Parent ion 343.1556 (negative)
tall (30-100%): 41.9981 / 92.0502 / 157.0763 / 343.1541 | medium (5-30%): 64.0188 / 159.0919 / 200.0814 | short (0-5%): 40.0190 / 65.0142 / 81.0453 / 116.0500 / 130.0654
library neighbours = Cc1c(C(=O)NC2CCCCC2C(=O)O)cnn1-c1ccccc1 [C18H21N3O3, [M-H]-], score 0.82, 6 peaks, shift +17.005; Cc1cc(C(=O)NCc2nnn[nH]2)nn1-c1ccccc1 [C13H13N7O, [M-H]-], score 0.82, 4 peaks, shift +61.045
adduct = [M-H]-
candidate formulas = C21H28S2 (-1.1 ppm), C21H20N4O (-2.4 ppm), C13H27ClF2N4S (+4.6 ppm); 25 CHNOPSFCl formulas within 5 ppm
formula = C21H20N4O
fragments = 200.0814 C11H10N3O-, 159.0919 C10H11N2-, 157.0763 C10H9N2-, 64.0188 C4H2N-, 41.9981 CNO-
smiles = Cc1cnn(-c2ccccc2)c1C(=O)NCCc1c[nH]c2ccccc12
instrument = Orbitrap ID-X, MSn scans merged into one pseudo-MS2
collision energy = stepped or merged NCE 20/30/40/60
